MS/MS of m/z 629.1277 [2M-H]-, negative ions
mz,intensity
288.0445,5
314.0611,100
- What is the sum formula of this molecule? C15H13N3O3S
- Instrument: Bruker timsTOF Pro 2
- Collision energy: 20 eV
- CCS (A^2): 236.1
